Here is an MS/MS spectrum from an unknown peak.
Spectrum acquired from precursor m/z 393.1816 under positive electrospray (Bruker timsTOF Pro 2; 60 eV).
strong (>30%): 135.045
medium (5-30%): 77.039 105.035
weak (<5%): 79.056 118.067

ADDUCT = [M+H]+
FORMULA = C23H24N2O4
SMILES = O=C1CCc2cc(C(=O)N(Cc3ccc4c(c3)OCO4)C3CCCC3)ccc2N1
NAME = N-[(1,3-dioxaindan-5-yl)methyl]-N-cyclopentyl-2-oxo-1,2,3,4-tetrahydroquinoline-6-carboxamide
